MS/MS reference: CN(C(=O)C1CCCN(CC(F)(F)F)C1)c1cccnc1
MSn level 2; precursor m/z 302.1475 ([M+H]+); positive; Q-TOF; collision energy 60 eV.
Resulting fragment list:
```
110.0217,100 (C3H3F3N+)
126.0531,82 (C4H7F3N+)
138.0534,69 (C5H7F3N+)
109.0765,68 (C6H9N2+)
166.0841,63 (C7H11F3N+)
94.0549,33
83.0110,27 (C2H2F3+)
112.0373,20 (C3H5F3N+)
```
